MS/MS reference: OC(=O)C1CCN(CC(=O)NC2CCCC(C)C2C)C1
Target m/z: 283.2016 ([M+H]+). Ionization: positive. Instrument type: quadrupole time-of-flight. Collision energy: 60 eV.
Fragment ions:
strong (>30%): 128.0711
medium (5-30%): 82.0652 83.0493 110.0605
weak (<5%): 70.0652 98.0604
Collision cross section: 176.1
